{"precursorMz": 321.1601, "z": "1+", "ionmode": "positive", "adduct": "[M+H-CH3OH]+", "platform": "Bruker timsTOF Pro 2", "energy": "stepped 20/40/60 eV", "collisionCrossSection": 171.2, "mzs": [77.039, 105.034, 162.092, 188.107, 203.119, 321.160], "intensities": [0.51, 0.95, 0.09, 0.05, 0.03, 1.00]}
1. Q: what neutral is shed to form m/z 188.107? C8H7NO
2. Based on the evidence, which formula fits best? C21H24N2O3
3. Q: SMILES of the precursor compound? COC(C(=O)N1CCCN(C(=O)c2ccccc2)CC1)c1ccccc1
4. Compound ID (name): 1-(4-benzoyl-1,4-diazepan-1-yl)-2-methoxy-2-phenylethan-1-one
